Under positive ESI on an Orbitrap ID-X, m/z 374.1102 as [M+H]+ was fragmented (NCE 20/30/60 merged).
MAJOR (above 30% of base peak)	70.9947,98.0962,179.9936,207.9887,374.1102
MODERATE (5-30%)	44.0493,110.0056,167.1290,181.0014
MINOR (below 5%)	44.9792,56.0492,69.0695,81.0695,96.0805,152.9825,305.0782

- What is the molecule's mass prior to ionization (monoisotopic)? 373.1031
- Which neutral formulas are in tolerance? C17H19N5OS2 (-0.5 ppm), C10H17F2N5O8 (-4.3 ppm), C18H22Cl2FNO2 (+4.7 ppm); 61 CHNOPSFCl formulas within 5 ppm
- Identify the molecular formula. C17H19N5OS2
- SMILES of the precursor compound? O=C(Cc1csc(-c2cccs2)n1)N1CCC(Cn2ccnn2)CC1
